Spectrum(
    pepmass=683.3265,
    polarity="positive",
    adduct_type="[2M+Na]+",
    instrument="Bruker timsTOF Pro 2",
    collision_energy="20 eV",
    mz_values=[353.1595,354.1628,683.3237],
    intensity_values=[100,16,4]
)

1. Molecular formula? C17H22N4O3
2. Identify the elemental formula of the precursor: C34H44N8NaO6+
